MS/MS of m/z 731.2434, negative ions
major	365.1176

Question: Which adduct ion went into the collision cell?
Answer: [2M-H]-
Question: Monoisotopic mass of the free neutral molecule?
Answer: 366.1249
Question: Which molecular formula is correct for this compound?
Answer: C17H22N2O5S
Question: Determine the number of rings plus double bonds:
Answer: 8
Question: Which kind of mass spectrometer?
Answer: Bruker timsTOF Pro 2
Question: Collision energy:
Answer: 20 eV
Question: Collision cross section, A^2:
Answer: 252.1
